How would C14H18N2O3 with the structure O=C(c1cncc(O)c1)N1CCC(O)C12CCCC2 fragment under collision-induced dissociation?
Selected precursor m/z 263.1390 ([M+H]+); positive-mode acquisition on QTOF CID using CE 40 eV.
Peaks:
major (above 30% of base peak): [151.051 [C7H7N2O2+] / 124.040 [C6H6NO2+] / 122.024 [C6H4NO2+]]
moderate (5-30%): [96.045 [C5H6NO+] / 94.029 [C5H4NO+] / 79.055 [C6H7+] / 263.139 [C14H19N2O3+] / 139.052 [C6H7N2O2+] / 95.038 [C5H5NO+] / 123.056 [C6H7N2O+]]
minor (below 5%): [140.109 [C8H14NO+] / 77.039 [C6H5+] / 133.041 [C7H5N2O+] / 150.042 [C7H6N2O2+] / 91.055 [C7H7+] / 165.067 [C8H9N2O2+]]
CCS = 167.6
